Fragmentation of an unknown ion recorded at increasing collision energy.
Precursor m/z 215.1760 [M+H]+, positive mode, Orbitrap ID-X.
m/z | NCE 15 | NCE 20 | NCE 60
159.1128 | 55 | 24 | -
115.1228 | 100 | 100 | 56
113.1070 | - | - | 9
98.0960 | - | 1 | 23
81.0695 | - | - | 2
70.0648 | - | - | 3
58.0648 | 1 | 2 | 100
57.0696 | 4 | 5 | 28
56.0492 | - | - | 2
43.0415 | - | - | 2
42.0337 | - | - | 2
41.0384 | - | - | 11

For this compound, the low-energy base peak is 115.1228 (C6H15N2+) and the high-energy base peak is 58.0648 (C3H8N+).
{"fragments": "159.1128 C7H15N2O2+; 115.1228 C6H15N2+; 98.0960 C6H12N+; 58.0648 C3H8N+; 57.0696 C4H9+; 41.0384 C3H5+", "formula": "C11H22N2O2", "smiles": "CC1CN(C(=O)OC(C)(C)C)C(C)CN1"}
